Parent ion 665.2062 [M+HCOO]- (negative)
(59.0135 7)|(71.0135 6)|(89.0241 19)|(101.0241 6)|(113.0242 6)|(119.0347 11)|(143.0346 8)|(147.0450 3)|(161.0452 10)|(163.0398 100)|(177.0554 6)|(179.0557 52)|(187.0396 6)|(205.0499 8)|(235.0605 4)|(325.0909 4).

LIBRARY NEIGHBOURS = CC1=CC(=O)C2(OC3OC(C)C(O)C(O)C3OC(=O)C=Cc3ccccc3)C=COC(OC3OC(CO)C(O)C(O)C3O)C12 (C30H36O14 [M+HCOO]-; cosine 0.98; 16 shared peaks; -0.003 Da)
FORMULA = C30H36O14
FRAGMENTS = 179.0557 C6H11O6-; 163.0398 C9H7O3-; 161.0452 C6H9O5-; 119.0347 C4H7O4-; 89.0241 C3H5O3-
CLASS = Terpene glycosides
SMILES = CC1=CC(=O)C2(OC3OC(C)C(O)C(OC(=O)C=Cc4ccccc4)C3O)C=COC(OC3OC(CO)C(O)C(O)C3O)C12
INSTRUMENT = Orbitrap ID-X
COLLISION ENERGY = NCE 15
